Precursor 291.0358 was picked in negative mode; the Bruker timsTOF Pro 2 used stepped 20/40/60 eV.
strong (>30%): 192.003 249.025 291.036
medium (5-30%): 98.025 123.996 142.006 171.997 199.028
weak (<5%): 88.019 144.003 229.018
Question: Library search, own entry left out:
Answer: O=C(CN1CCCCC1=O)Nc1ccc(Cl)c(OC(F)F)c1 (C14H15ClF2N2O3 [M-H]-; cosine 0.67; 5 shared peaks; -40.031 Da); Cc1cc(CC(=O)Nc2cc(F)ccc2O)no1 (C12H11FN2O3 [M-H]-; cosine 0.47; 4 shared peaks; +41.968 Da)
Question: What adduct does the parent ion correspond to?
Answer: [M-H]-
Question: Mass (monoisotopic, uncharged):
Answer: 292.0426
Question: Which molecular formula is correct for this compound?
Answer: C11H11ClF2N2O3
Question: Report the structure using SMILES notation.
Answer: Clc1ccc(NC(=O)CNC(C)=O)cc1OC(F)F
Question: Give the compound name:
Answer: N-[4-chloro-3-(difluoromethoxy)phenyl]-2-acetamidoacetamide
